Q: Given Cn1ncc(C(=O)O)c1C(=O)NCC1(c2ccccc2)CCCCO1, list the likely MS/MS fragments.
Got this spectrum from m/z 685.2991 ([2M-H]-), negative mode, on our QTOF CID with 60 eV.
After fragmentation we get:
strong (>30%): 81.046 [C4H5N2-] 298.157 [C17H20N3O2-]
medium (5-30%): 216.105 [C13H14NO2-] 342.146 [C18H20N3O4-]
CCS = 254.6
